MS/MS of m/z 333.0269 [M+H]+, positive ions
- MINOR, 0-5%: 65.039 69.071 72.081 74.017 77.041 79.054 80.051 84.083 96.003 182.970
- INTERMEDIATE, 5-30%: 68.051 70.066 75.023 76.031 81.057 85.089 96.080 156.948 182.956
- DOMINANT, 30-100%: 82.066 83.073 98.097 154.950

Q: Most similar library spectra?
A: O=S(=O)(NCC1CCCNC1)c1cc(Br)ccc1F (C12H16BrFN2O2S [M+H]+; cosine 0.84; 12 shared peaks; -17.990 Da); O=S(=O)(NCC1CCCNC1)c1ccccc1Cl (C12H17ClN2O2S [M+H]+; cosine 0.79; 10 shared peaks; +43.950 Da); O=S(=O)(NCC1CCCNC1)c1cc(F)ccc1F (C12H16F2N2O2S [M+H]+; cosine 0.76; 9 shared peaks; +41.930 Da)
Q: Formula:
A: C12H17BrN2O2S
Q: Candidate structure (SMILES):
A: S(=O)(=O)(NC1CCNC1(C)C)c1cccc(Br)c1
Q: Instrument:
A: Bruker timsTOF Pro 2
Q: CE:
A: 60 eV
Q: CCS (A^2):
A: 166.4
